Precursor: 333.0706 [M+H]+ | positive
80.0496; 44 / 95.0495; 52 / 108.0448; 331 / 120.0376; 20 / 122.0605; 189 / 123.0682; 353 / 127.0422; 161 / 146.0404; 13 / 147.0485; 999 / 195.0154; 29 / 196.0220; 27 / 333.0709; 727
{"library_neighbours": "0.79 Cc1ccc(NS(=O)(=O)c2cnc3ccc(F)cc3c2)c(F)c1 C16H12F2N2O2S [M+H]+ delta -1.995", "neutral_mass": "332.0631", "candidate_formulas": "C16H13FN2O3S (+0.7 ppm), C24H9FO (-1.3 ppm), C12H22Cl2O4S (+5.2 ppm), C14H10F2N6S (-6.8 ppm), C10H18ClFN2O5S (+7.3 ppm); 99 CHNOPSFCl formulas within 10 ppm", "formula": "C16H13FN2O3S", "smiles": "COc1ccc(NS(=O)(=O)c2ccc(F)c3ncccc23)cc1", "instrument": "Bruker timsTOF Pro 2", "collision_energy": "stepped 20/40/60 eV", "ccs": "169.4"}
